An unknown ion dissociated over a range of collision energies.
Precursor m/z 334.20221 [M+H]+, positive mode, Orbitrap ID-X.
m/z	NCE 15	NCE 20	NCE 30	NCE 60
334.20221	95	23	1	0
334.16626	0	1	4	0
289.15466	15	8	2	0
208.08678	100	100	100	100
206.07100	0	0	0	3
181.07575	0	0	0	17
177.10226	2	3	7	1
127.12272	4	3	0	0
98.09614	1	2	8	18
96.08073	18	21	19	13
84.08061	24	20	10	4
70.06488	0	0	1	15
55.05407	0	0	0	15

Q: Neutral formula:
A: C20H23N5
Q: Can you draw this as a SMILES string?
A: CN1CCC(CN(C)c2nc(-c3cccnc3)nc3ccccc23)C1
